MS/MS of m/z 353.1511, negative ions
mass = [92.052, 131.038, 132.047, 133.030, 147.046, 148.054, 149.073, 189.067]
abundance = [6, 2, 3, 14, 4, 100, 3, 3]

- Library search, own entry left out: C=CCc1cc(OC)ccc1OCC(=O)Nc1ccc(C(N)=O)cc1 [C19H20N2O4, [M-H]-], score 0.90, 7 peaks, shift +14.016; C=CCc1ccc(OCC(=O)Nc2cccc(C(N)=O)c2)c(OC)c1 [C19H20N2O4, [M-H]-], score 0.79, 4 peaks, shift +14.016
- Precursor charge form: [M-H]-
- Neutral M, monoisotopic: 354.1580
- Formulas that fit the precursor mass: C20H22N2O4 (+1.2 ppm), C17H29ClF2OS (-3.4 ppm), C19H25F2O2P (+6.6 ppm), C9H23F4N6O2P (+7.8 ppm); 66 CHNOPSFCl formulas within 10 ppm
- Molecular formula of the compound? C20H22N2O4
- Ion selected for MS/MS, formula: C20H21N2O4-
- Any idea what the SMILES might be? C=CCc1cc(OC)ccc1OCC(=O)Nc1cccc(C(=O)NC)c1
- Which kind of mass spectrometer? Bruker timsTOF Pro 2
- Collision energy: 60 eV
- CCS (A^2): 194.7
